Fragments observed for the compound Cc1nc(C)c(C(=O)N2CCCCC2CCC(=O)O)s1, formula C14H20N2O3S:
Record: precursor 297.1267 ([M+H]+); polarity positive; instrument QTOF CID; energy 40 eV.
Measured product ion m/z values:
140.0175 100
112.0224 40
138.0923 20
140.1079 19
95.0862 17
114.0379 16
123.0811 13
70.9954 11
81.0701 8
166.0869 7
93.0704 4
297.1272 4
67.0547 3
120.0814 3
110.0969 3
79.0547 2
148.0761 2
